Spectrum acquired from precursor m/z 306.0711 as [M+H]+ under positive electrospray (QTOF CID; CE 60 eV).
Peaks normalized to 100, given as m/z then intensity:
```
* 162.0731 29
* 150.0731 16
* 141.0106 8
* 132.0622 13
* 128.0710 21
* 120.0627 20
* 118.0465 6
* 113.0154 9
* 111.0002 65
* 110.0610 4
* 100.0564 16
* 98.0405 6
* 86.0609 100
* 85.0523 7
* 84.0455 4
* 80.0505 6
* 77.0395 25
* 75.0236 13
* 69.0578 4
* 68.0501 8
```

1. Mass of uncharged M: 305.0630
2. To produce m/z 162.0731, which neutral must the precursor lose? C6H5ClO2
3. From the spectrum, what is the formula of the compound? C13H14ClF2NO3
4. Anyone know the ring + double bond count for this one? 6
5. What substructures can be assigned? amide; alcohol; benzene ring; pyrrolidine; aryl chloride
6. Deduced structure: O=C(COc1ccc(Cl)cc1)N1CCC(O)(C(F)F)C1
